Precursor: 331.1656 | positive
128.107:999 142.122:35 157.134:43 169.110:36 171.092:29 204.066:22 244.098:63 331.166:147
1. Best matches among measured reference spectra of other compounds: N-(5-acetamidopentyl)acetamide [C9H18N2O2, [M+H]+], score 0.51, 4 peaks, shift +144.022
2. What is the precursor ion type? [M+H]+
3. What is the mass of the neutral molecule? 330.1580
4. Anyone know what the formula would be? C18H22N2O4
5. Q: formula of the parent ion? C18H23N2O4+
6. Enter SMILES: CC(C)(CNC(=O)c1coc2ccccc2c1=O)N1CCOCC1
7. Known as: N-[2-methyl-2-(morpholin-4-yl)propyl]-4-oxo-4H-chromene-3-carboxamide
8. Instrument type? Bruker timsTOF Pro 2
9. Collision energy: 20 eV
10. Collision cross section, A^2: 175.8
